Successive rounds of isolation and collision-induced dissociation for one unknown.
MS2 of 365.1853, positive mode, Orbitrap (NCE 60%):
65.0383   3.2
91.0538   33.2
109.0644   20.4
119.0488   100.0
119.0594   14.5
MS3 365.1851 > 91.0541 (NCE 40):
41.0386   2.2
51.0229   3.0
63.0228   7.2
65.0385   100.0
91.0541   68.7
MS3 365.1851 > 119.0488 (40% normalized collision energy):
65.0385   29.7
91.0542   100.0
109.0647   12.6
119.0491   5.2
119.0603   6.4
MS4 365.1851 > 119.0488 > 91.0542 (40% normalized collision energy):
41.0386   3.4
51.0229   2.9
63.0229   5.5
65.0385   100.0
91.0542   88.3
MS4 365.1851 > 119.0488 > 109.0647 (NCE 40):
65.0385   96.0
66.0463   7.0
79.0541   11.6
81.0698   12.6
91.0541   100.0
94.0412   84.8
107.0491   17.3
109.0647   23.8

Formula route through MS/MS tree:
C22H25N2O3+ -(C15H18N2O3)-> C7H7+
C22H25N2O3+ -(C14H18N2O2)-> C8H7O+ -(CO)-> C7H7+
1. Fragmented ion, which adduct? [M+H]+
2. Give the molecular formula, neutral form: C22H24N2O3
3. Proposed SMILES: Cc1ccc(C(=O)N2CCC(NC(=O)C3Cc4ccccc4O3)CC2)cc1
